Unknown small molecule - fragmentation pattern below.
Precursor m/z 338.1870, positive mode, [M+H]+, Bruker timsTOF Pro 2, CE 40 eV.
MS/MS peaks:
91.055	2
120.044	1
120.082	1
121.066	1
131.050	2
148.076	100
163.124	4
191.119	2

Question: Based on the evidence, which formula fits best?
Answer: C20H23N3O2
Question: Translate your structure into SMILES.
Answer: O=C(C1NCCOc2ccccc21)N1CCC(c2ccncc2)CC1
